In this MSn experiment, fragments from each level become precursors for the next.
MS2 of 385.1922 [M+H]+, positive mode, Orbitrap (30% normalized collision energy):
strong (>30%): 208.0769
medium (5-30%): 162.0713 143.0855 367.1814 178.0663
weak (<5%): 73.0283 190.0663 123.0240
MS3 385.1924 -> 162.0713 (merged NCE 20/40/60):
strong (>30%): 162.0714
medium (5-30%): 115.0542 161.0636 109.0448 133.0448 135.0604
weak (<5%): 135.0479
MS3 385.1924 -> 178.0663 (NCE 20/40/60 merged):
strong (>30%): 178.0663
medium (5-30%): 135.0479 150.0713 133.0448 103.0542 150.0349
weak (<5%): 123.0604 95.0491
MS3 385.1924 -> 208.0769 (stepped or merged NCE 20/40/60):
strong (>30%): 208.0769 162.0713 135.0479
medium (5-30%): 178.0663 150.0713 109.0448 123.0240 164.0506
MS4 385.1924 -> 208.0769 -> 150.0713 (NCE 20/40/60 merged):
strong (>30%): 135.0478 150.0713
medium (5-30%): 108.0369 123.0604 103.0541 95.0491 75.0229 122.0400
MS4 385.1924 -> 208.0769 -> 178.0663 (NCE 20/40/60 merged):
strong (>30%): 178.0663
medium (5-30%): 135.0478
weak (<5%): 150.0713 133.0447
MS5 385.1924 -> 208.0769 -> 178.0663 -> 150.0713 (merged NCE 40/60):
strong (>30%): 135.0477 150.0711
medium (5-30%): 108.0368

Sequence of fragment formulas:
C22H26FN2O3+ -(C12H17NO3)-> C10H9FN+
C22H26FN2O3+ -(C12H17NO2)-> C10H9FNO+
C22H26FN2O3+ -(C11H15NO)-> C11H11FNO2+ -(C2H2O2)-> C9H9FN+
C22H26FN2O3+ -(C11H15NO)-> C11H11FNO2+ -(CH2O)-> C10H9FNO+ -(CO)-> C9H9FN+
Formula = C22H25FN2O3
Smiles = O=C(NCC1(C(O)c2ccccc2)CC1)c1cc(F)ccc1N1CCOCC1
